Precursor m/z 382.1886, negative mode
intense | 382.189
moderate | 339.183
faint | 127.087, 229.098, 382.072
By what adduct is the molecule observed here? [M-H]-. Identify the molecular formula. C20H25N5O3. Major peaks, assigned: 339.183 C19H23N4O2-, 127.087 C6H11N2O-. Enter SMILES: n1(CC)nc(C)cc1C(=O)Nc1ccccc1C(=O)N1CCC(C(N)=O)CC1. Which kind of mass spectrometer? Orbitrap ID-X. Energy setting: NCE 20.
